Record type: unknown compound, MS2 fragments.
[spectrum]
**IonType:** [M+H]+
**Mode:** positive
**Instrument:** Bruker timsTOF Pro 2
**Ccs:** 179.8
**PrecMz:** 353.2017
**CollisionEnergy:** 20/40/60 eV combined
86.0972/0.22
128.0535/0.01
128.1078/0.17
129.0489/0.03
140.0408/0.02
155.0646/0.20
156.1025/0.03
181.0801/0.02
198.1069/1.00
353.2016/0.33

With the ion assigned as [M+H]+, the free molecule has mass 353.2017 - 1.0073 = 352.1944.
The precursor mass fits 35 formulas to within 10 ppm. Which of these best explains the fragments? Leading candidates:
C17H28N4O2S +3.2 ppm, 100%
C19H26F2N2O2 -5.1 ppm, 100%
C14H26F2N4O4 +6.3 ppm, 100%
C12H26F2N8S -7.1 ppm, 100%
C16H27F3N2O3 -8.4 ppm, 100%
Equal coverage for C17H28N4O2S and C19H26F2N2O2 in the MS/MS; the formula we report is C17H28N4O2S (+3.2 ppm, RDBE 6).
Product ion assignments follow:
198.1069 C9H16N3S+, loss of C8H13NO2
155.0646 C7H11N2S+, loss of C10H18N2O2
129.0489 C5H9N2S+, loss of C12H20N2O2
128.1078 C7H14NO+, loss of C10H15N3OS
86.0972 C5H12N+, loss of C12H17N3O2S; leucine/isoleucine immonium
Bond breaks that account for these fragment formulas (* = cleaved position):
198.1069 *N1CCN(c2ncc(CC)s2)CC1
129.0489 *N(*)c1ncc(CC)s1
128.1078 *C(NC(C)=O)C(C)CC
86.0972 *NC(*)C(C)CC
Compound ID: N-[(2S,3S)-1-[4-(5-ethyl-1,3-thiazol-2-yl)piperazin-1-yl]-3-methyl-1-oxopentan-2-yl]acetamide; molecular formula C17H28N4O2S; SMILES CCc1cnc(N2CCN(C(=O)C(NC(C)=O)C(C)CC)CC2)s1
